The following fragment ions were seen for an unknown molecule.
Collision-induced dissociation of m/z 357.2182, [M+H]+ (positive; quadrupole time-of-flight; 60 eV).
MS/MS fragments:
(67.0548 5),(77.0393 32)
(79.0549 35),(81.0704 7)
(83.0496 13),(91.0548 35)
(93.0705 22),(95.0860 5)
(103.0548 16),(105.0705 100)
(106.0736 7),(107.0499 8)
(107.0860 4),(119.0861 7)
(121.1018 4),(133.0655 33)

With [M+H]+ as the ion type, we get M = 357.2182 - 1.0073 = 356.2109.
formula_candidates=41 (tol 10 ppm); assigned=C21H28N2O3; error=+2.6 ppm; rdbe=9
Subformula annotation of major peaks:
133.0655 C9H9O+, loss of C12H20N2O2
107.0499 C7H7O+, loss of C14H22N2O2
105.0705 C8H9+, loss of C13H20N2O3
103.0548 C8H7+, loss of C13H22N2O3
93.0705 C7H9+, loss of C14H20N2O3
91.0548 C7H7+, loss of C14H22N2O3; benzyl/tropylium
83.0496 C5H7O+, loss of C16H22N2O2
79.0549 C6H7+, loss of C15H22N2O3
77.0393 C6H5+, loss of C15H24N2O3; phenyl
The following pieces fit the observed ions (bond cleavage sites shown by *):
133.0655 *C1COc2ccccc2C1
93.0705 *Cc1ccccc1*
91.0548 *Cc1ccccc1*
83.0496 *C1CCOCC1
Solution: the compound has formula C21H28N2O3 and SMILES O=C(NC1COc2ccccc2C1)N1CC2(CCC2)C1C1CCOCC1.
